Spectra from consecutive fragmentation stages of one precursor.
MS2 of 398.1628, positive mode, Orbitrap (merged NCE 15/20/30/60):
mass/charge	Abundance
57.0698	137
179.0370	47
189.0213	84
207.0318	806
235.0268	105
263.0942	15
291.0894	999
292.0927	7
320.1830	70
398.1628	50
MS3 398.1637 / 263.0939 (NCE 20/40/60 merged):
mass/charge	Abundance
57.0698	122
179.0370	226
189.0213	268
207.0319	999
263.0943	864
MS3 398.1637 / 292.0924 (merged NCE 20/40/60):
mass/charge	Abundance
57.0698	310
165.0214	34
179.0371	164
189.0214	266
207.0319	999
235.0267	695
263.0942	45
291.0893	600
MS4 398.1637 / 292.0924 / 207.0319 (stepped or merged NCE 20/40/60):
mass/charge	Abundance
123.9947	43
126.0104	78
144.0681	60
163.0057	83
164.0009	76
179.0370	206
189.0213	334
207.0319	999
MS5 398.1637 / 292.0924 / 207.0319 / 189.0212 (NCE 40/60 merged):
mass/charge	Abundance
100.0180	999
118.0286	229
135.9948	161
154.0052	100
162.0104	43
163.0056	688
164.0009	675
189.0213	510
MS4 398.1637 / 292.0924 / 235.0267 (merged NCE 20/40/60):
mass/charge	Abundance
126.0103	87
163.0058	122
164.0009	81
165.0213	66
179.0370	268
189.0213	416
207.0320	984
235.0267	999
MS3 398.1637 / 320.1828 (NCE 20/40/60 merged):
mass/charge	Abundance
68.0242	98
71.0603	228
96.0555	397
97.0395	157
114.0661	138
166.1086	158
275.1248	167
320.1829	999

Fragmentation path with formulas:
C22H25ClN3O2+, minus C8H9NO gives C14H16ClN2O+
What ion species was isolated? [M+H]+. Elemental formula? C22H24ClN3O2. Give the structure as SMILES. C(Cc1nc2cc(Cl)ccc2n(CC(C)C)c1=O)C(=O)Nc1cccc(C)c1. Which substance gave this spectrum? 3-(7-chloro-4-isobutyl-3-oxo-3,4-dihydro-2-quinoxalinyl)-N-(3-methylphenyl)propanamide.
